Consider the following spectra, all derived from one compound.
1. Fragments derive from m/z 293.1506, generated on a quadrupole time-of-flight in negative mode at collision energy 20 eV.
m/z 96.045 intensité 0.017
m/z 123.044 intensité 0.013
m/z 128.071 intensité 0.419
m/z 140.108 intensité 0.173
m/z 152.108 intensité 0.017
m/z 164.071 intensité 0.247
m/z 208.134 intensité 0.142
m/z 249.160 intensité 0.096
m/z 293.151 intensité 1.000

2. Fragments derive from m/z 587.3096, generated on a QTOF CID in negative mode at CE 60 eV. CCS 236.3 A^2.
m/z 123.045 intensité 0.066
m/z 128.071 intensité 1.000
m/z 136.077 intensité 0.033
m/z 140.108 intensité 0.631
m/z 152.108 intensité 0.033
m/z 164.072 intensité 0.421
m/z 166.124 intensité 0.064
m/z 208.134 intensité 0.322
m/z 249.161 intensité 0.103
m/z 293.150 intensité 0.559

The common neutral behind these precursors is 294.1579 from 293.1506 as [M-H]-; 294.1584 from 587.3096 as [2M-H]-.
Provide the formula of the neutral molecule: C15H22N2O4
Base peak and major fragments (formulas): from the [M-H]- precursor, 249.160 C14H21N2O2-; 208.134 C12H18NO2-; 164.071 C9H10NO2-; 140.108 C8H14NO-; 128.071 C6H10NO2-
Which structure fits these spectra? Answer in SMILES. Cc1noc(C)c1CC(C)C(=O)N1CCCCC1C(=O)O
